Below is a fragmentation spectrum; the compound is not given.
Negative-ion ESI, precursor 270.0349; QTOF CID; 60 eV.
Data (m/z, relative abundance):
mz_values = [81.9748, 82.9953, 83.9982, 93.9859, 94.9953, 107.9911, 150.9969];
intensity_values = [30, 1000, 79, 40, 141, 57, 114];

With [M-H]- as the ion type, we get M = 270.0349 + 1.0073 = 271.0422.
For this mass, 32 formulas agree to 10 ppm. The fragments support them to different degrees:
C10H10FN3O3S -1.9 ppm, 100%
C13H9N3O2S +2.3 ppm, 100%
C11H14NO3PS -3.8 ppm, 100%
C6H12ClFN5O2P +7.6 ppm, 100%
Peak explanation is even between C13H9N3O2S and C10H10FN3O3S. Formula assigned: C13H9N3O2S (+2.3 ppm, RDBE 11).
Product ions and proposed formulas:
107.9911 C5H2NS-, loss of C8H6N2O2
94.9953 C5H3S-, loss of C8H5N3O2
82.9953 C4H3S-, loss of C9H5N3O2
Which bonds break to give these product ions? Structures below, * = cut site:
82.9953 *c1cccs1
Final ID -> O=C(Nc1nonc1-c1ccccc1)c1cccs1 | C13H9N3O2S
